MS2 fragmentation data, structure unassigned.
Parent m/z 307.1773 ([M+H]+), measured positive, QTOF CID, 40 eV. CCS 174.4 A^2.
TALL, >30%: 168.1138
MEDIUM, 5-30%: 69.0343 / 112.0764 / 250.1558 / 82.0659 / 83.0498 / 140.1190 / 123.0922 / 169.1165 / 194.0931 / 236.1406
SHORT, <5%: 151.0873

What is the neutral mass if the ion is [M+H]+? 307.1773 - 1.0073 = 306.1700 Da.
16 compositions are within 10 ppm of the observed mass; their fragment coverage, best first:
C15H22N4O3 +2.7 ppm, 96%
C9H23N8O2P +6.1 ppm, 96%
C10H23ClN8O +5.5 ppm, 94%
Fragment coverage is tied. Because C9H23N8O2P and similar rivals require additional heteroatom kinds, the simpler C15H22N4O3 is chosen (+2.7 ppm; RDBE 7).
Diagnostic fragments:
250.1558 C13H20N3O2+, loss of C2H3NO
194.0931 C9H12N3O2+, loss of C6H11NO
168.1138 C8H14N3O+, loss of C7H9NO2
140.1190 C7H14N3+, loss of C8H9NO3
123.0922 C7H11N2+, loss of C8H12N2O3
112.0764 C6H10NO+, loss of C9H13N3O2
83.0498 C5H7O+, loss of C10H16N4O2
82.0659 C5H8N+, loss of C10H15N3O3
69.0343 C4H5O+, loss of C11H18N4O2
The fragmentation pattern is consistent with CC1CC(=O)NCC1C(=O)N1CCC(Cc2ncon2)CC1, formula C15H22N4O3.
